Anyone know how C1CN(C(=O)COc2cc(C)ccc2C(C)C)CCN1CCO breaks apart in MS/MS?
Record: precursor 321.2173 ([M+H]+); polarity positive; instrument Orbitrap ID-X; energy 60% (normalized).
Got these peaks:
(44.0493, 53)|(56.0492, 67)|(70.0648, 67)|(74.0597, 91)|(84.0678, 27)|(86.0596, 100)|(88.0753, 37)|(91.0539, 23)|(98.0835, 22)|(99.0913, 43)|(100.0753, 41)|(105.0695, 39)|(121.0645, 53)|(131.1176, 48)|(135.0801, 71)|(163.1114, 22)
